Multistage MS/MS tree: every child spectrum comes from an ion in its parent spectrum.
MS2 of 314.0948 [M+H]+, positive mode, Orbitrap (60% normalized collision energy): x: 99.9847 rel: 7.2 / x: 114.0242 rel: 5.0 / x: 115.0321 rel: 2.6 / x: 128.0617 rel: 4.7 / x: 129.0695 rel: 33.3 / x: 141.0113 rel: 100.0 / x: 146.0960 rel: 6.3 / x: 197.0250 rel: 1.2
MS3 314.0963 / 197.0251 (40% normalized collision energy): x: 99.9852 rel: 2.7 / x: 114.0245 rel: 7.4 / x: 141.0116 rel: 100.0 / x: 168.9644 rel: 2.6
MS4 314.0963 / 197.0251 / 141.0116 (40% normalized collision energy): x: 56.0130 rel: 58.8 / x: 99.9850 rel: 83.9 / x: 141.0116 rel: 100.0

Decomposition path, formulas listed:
C16H16N3O2S+, minus C9H9 gives C7H7N3O2S+, minus C2H2NO gives C5H5N2OS+
{"formula": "C16H15N3O2S", "name": "(5S,7aS)-2-(3-methyl-1,2-thiazol-5-yl)-5-phenyl-hexahydro-1H-pyrrolo[1,2-c]imidazole-1,3-dione", "smiles": "N12C(=O)N(c3cc(C)ns3)C(=O)C1CCC2c1ccccc1"}
